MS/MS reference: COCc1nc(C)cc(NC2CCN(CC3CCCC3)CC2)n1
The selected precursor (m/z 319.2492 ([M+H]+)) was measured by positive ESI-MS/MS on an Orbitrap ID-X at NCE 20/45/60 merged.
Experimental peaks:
mz: [319.249, 166.159, 98.096, 55.054, 84.080, 83.085, 70.065, 56.049, 164.143, 220.145, 81.070]
intensity: [100, 65, 51, 32, 15, 10, 8, 8, 8, 6, 4]
